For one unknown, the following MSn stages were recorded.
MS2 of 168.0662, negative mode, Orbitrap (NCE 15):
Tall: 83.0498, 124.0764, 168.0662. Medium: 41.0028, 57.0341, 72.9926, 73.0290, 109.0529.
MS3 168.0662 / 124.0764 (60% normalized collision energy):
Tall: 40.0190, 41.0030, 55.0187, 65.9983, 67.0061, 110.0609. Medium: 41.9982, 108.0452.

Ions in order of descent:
C8H10NO3-, minus CO2 gives C7H10NO-
So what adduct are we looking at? [M-H]-. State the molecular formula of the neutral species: C8H11NO3. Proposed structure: Cc1noc(C(C)C)c1C(=O)O.
